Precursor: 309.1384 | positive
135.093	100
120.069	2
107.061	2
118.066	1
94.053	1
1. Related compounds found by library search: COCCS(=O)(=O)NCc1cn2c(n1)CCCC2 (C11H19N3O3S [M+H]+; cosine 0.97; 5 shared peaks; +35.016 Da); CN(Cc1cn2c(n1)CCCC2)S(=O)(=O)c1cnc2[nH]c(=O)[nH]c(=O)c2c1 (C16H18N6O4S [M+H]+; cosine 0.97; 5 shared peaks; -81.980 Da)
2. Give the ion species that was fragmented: [M+H]+
3. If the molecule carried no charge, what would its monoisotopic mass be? 308.1307
4. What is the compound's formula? C14H20N4O2S
5. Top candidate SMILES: CN(Cc1cn2c(n1)CCCC2)S(=O)(=O)CC1(C#N)CC1
6. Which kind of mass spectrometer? Bruker timsTOF Pro 2
7. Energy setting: 40 eV
8. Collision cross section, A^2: 169.8
